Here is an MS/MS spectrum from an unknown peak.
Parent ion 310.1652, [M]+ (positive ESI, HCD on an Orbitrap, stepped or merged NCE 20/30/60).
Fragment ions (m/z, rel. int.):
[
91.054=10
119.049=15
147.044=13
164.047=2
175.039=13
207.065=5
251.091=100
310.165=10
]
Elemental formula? C16H24NO5+
Name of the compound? sinapine iodide
Give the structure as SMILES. COc1cc(C=CC(=O)OCC[N+](C)(C)C)cc(OC)c1O
